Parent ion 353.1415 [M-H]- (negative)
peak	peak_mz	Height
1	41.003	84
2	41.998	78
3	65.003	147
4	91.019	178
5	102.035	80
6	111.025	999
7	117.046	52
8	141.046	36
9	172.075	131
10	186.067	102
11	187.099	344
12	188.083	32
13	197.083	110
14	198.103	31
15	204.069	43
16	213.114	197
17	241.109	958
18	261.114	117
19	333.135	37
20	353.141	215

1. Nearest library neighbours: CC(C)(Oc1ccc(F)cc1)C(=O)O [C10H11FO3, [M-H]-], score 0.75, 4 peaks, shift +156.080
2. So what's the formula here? C19H19FN4O2
3. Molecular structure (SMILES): CCc1nc(-c2ccccc2NC(=O)C(C)Oc2ccccc2F)n[nH]1
4. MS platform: Orbitrap ID-X, MSn scans merged into one pseudo-MS2
5. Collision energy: stepped or merged NCE 20/30/40/60
